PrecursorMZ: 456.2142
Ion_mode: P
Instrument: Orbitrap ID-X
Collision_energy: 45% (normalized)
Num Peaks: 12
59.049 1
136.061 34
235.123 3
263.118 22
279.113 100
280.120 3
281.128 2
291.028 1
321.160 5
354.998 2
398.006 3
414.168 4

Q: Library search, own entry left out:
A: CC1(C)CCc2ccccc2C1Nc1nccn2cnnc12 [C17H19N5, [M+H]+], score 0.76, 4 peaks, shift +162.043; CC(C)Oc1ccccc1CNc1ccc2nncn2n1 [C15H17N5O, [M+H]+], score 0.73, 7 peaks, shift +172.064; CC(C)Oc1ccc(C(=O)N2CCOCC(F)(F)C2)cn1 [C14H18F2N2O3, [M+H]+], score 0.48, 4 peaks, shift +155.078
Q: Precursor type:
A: [M+H]+
Q: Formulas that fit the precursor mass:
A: C25H25N7O2 (-0.1 ppm), C30H30FNS (-3.0 ppm), C24H29F4NO3 (-3.1 ppm); 78 CHNOPSFCl formulas within 5 ppm
Q: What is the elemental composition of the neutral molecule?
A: C25H25N7O2
Q: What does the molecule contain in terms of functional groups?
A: nitrile, benzene ring, pyridine, pyrimidine
Q: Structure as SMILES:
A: CC(Nc1ncnc(N)c1C#N)c1cc2cccc(-c3ccc(=O)n(C)c3)c2c(=O)n1C(C)C
